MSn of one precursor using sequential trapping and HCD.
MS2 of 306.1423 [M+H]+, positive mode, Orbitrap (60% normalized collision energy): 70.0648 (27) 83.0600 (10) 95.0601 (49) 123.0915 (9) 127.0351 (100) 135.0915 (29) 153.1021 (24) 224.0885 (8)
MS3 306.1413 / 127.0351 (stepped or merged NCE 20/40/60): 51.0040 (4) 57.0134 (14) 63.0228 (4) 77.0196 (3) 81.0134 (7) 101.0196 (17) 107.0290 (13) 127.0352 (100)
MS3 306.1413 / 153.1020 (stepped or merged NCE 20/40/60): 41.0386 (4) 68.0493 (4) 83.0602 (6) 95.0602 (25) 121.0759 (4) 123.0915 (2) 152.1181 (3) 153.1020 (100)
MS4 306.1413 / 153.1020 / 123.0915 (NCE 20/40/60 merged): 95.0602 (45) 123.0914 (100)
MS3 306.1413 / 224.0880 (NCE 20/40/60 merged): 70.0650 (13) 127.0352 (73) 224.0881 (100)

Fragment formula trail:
C16H18F2N3O+, minus C9H13N3O gives C7H5F2+
C16H18F2N3O+, minus C4H6N2 gives C12H12F2NO+
Chemical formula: C16H17F2N3O. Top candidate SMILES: Cc1cnn(CC2CN(C(=O)Cc3ccc(F)cc3F)C2)c1.
